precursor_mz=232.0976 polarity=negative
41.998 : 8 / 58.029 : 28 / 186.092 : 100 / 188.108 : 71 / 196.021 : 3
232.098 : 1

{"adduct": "[M-H]-", "formula": "C13H15NO3", "fragments": "188.108 C12H14NO-, 186.092 C12H12NO-, 58.029 C2H4NO-, 41.998 CNO-", "diagnostic_ions": "41.998 = cyanate", "class": "Benzenoids > Naphthalenes", "smiles": "CC(=O)NC1(C(=O)O)CCCc2ccccc21", "instrument": "Orbitrap ID-X", "collision_energy": "NCE 15%"}
